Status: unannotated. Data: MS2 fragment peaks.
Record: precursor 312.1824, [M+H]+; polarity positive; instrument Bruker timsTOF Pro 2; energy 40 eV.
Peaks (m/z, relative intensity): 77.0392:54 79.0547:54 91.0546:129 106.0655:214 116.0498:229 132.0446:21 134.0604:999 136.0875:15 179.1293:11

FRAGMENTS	134.0604 C8H8NO+; 116.0498 C8H6N+; 106.0655 C7H8N+; 91.0546 C7H7+; 79.0547 C6H7+; 77.0392 C6H5+
DIAGNOSTIC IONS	77.0392 = phenyl
FORMULA	C17H21N5O
RDBE	10
SMILES	CNc1ccccc1C(=O)N1CCN(c2nccnc2C)CC1
